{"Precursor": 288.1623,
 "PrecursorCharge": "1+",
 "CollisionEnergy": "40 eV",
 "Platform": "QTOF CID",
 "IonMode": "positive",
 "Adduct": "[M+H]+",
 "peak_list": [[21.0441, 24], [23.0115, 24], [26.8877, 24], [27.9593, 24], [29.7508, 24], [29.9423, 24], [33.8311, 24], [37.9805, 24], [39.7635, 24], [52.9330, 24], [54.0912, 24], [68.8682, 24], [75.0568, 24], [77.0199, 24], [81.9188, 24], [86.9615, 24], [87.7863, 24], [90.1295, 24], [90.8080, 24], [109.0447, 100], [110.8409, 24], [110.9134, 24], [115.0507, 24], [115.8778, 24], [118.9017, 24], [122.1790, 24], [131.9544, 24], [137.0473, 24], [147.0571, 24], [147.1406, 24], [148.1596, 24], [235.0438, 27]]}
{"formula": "C15H18FN5", "smiles": "C=CCN(Cc1ccccc1F)Cc1nnnn1C1CC1"}
